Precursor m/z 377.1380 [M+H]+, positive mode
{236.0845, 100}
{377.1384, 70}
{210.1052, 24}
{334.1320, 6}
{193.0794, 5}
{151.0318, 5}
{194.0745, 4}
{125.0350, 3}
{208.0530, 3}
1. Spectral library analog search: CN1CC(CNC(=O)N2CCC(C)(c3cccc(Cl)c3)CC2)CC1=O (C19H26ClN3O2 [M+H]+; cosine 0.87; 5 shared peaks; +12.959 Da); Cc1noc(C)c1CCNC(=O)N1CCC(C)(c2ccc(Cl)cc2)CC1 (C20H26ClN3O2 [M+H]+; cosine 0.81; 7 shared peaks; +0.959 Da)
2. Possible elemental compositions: C18H21ClN4O3 (+1.3 ppm), C11H20N8O5S (+7.9 ppm), C15H22ClF5N2O (-8.9 ppm); 127 CHNOPSFCl formulas within 10 ppm
3. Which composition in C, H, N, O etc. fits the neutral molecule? C18H21ClN4O3
4. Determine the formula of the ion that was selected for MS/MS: C18H22ClN4O3+
5. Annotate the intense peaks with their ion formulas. 334.1320 C17H21ClN3O2+; 236.0845 C13H15ClNO+; 210.1052 C12H17ClN+; 193.0794 C12H14Cl+; 151.0318 C9H8Cl+
6. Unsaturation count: 10
7. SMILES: CC1(c2ccc(Cl)cc2)CCN(C(=O)NCc2cc(C(N)=O)no2)CC1
8. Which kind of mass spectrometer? Bruker timsTOF Pro 2
9. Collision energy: 20 eV
10. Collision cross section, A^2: 190.1
